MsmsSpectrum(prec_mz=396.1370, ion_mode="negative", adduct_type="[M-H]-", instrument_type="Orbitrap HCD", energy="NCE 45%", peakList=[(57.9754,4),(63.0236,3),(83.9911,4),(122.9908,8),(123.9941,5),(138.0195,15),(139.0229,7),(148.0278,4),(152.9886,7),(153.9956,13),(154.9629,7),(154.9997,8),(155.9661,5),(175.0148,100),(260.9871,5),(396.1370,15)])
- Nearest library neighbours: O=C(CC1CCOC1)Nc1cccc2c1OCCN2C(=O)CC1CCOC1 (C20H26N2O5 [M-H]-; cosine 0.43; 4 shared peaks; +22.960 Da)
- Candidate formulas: C15H26Cl2FN5O2 (-1.2 ppm), C21H20FN3O4 (+1.2 ppm), C18H27ClF3NOS (-2.8 ppm), C11H21F2N9O3S (-3.4 ppm), C12H26ClF2N3O7 (+3.9 ppm); 61 CHNOPSFCl formulas within 5 ppm
- Neutral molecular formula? C21H20FN3O4
- Assigned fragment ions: 175.0148 C8H3N2O3-; 148.0278 C7H4N2O2-; 63.0236 C5H3-
